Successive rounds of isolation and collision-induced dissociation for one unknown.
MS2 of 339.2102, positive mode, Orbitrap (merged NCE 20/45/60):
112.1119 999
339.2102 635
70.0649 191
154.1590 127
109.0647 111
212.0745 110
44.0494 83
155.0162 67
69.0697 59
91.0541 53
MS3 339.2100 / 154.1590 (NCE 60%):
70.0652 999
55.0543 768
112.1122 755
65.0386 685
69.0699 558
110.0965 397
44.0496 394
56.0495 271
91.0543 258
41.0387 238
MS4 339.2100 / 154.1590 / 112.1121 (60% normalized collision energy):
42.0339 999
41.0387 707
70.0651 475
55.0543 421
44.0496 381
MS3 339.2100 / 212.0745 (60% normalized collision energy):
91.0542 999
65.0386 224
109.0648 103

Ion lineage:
C18H31N2O2S+, minus C8H11NO2S gives C10H20N+, minus C3H6 gives C7H14N+
C18H31N2O2S+, minus C8H17N gives C10H14NO2S+
Fragmented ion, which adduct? [M+H]+
Deduce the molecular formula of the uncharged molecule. C18H30N2O2S
Connectivity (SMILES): Cc1cccc(S(=O)(=O)N(C)C(C)CCN2CCC(C)CC2)c1
